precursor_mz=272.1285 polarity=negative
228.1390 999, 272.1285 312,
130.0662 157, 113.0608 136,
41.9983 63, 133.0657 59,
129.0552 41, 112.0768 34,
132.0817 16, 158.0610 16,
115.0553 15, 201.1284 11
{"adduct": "[M-H]-", "candidate_formulas": "C11H20ClN5O (+0.5 ppm), C14H21F2NS (-1.8 ppm), C16H19NO3 (-2.6 ppm), C9H16FN7O2 (+3.0 ppm), C7H21FN5O3P (-3.0 ppm); 8 CHNOPSFCl formulas within 5 ppm", "formula": "C16H19NO3", "neutral_losses": "CO2 (carbon dioxide) to 228.1390", "smiles": "CCC1(C(=O)N2CCc3c(cccc3C(=O)O)C2)CC1", "instrument": "Orbitrap ID-X, MSn scans merged into one pseudo-MS2", "collision_energy": "stepped or merged NCE 20/30/40/60"}
